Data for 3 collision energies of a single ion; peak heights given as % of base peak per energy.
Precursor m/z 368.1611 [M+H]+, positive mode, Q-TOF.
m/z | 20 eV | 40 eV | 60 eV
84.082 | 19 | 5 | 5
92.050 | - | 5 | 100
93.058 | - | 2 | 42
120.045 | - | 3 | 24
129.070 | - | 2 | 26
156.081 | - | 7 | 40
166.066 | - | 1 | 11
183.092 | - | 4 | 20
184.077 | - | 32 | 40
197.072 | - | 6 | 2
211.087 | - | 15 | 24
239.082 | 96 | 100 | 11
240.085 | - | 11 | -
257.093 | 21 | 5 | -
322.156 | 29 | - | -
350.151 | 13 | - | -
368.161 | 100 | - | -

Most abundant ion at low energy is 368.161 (C20H22N3O4+); at high energy it is 92.050 (C6H6N+).
{"fragments": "350.151 C20H20N3O3+; 322.156 C19H20N3O2+; 257.093 C14H13N2O3+; 239.082 C14H11N2O2+; 211.087 C13H11N2O+; 184.077 C12H10NO+; 183.092 C12H11N2+; 166.066 C12H8N+", "formula": "C20H21N3O4", "smiles": "C(=O)(c1cccc(NC(=O)Cc2cccnc2)c1)N1CCCCC1C(=O)O"}
